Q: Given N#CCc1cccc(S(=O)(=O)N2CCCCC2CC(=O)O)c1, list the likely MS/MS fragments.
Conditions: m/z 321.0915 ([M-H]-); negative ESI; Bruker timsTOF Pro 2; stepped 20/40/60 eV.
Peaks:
63.9633	2	O2S-
115.0429	3	C8H5N-
116.0512	8	C8H6N-
131.0622	4
143.0617	8
180.0122	8	C8H6NO2S-
195.0232	2	C8H7N2O2S-
277.1018	100	C14H17N2O2S-
321.0925	7	C15H17N2O4S-
CCS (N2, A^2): 168.9
